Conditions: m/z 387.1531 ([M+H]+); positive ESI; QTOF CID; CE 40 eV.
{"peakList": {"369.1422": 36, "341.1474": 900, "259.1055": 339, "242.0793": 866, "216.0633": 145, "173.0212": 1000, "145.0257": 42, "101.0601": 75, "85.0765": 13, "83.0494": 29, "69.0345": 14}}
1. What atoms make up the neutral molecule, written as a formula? C18H21F3N2O4
2. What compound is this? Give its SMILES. FC(F)(F)c1ccc(C(=O)N2CCN(C(=O)CC(C)CC(=O)O)CC2)cc1
